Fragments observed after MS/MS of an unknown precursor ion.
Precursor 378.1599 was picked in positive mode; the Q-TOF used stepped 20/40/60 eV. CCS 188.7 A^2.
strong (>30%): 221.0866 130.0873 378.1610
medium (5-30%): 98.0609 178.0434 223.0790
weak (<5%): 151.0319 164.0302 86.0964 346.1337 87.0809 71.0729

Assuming [M+H]+, subtracting the adduct gives 378.1599 - 1.0073 = 377.1526 Da for the neutral.
Considering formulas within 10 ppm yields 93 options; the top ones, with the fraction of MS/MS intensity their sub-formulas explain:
C17H23N5O3S +1.2 ppm, 100%
C14H24FN5O4S -1.8 ppm, 100%
C12H18F3N9O2 -2.5 ppm, 100%
C15H25FN3O5P +2.8 ppm, 100%
No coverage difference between C17H23N5O3S and C12H18F3N9O2 was observed; formula = C17H23N5O3S (+1.2 ppm, RDBE 9).
Candidate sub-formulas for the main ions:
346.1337 C16H20N5O2S+, loss of methanol (CH4O)
221.0866 C10H13N4S+, loss of C7H11NO3
178.0434 C8H8N3S+, loss of C9H16N2O3
130.0873 C6H12NO2+, loss of C11H12N4OS
98.0609 C5H8NO+, loss of C12H16N4O2S
86.0964 C5H12N+, loss of C12H12N4O3S
Everything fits COC(=O)NC(C(=O)N1CCN(c2nc3cccnc3s2)CC1)C(C)C, a C17H23N5O3S molecule.
